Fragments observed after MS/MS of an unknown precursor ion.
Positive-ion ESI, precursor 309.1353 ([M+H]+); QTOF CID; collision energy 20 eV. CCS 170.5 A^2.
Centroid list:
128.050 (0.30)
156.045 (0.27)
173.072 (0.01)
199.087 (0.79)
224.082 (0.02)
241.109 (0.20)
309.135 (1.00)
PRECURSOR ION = C17H17N4O2+
FRAGMENTS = 241.109 C13H13N4O+, 199.087 C12H11N2O+, 156.045 C10H6NO+, 128.050 C9H6N+
FORMULA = C17H16N4O2
RDBE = 12
GROUPS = amide, benzene ring, pyridine
SMILES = CN(Cc1noc(C2CC2)n1)C(=O)c1ccc2ccccc2n1
NAME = N-[(5-cyclopropyl-1,2,4-oxadiazol-3-yl)methyl]-N-methylquinoline-2-carboxamide
